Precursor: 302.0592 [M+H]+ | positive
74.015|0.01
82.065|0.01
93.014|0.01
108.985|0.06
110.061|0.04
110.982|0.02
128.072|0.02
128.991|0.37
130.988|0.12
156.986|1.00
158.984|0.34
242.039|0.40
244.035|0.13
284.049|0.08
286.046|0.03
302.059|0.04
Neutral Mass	301.0517
Candidate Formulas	C13H13ClFNO4 (+0.7 ppm), C8H10F3N3O6 (-0.8 ppm), C19H8FNO2 (-6.6 ppm), C12H10F3N3OS (+7.5 ppm), C9H9ClFN7O2 (+9.6 ppm); 54 CHNOPSFCl formulas within 10 ppm
Formula	C13H13ClFNO4
Rdbe	7
Smiles	C1(CC(=O)O)CN(C(=O)c2cc(Cl)ccc2F)CCO1
Instrument	Bruker timsTOF Pro 2
Collision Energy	stepped 20/40/60 eV
Ccs	161.2
